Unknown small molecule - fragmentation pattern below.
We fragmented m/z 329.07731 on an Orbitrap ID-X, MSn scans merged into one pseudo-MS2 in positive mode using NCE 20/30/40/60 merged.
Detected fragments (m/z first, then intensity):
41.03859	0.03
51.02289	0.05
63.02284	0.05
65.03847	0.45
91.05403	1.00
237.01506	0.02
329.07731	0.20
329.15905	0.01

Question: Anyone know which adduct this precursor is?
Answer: [M+H]+
Question: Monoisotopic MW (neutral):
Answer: 328.0704
Question: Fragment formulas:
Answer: 91.05403 C7H7+
Question: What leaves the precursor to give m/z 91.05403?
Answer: C10H10N2OS2
Question: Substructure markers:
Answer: 91.05403 = benzyl/tropylium
Question: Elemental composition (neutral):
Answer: C17H16N2OS2
Question: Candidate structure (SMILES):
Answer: O=c1[nH]c(SCc2ccccc2)nc2sc3c(c12)CCCC3
